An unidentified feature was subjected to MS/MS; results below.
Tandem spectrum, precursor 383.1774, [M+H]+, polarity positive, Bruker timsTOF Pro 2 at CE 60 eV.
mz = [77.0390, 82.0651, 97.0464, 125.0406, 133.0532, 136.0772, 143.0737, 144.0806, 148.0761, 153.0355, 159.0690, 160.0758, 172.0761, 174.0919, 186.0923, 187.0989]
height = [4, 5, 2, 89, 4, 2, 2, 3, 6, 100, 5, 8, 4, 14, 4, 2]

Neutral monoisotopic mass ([M+H]+): 383.1774 - 1.0073 = 382.1701 Da
Even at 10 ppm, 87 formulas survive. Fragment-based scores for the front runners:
C15H23FN8OS +0.4 ppm, 100%
C19H24F2N2O4 -0.8 ppm, 100%
C22H23FN2O3 +2.2 ppm, 100%
C18H22N8S +3.4 ppm, 99%
Both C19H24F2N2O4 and C22H23FN2O3 rationalize the MS/MS pattern to the same extent, and the correct formula is C22H23FN2O3 (+2.2 ppm, RDBE 12).
Fragment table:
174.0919 C11H12NO+, loss of C11H12FNO2
172.0761 C11H10NO+, loss of C11H14FNO2
160.0758 C10H10NO+, loss of C12H14FNO2
153.0355 C8H6FO2+, loss of C14H18N2O
148.0761 C9H10NO+, loss of C13H14FNO2
144.0806 C10H10N+, loss of C12H14FNO3
125.0406 C7H6FO+, loss of C15H18N2O2
82.0651 C5H8N+, loss of C17H16FNO3
77.0390 C6H5+, loss of C16H19FN2O3; phenyl
Substructures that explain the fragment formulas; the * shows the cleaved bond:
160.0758 *C(*)c1c[nH]c2ccc(OC)cc12
153.0355 *Cc1ccc(C(=O)O)cc1F
148.0761 *c1c[nH]c2ccc(OC)cc12
125.0406 *C(=O)c1ccc(*)c(F)c1
Pretty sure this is COc1ccc2[nH]cc(C3CCN(Cc4ccc(C(=O)O)cc4F)CC3)c2c1 - formula checks out as C22H23FN2O3.
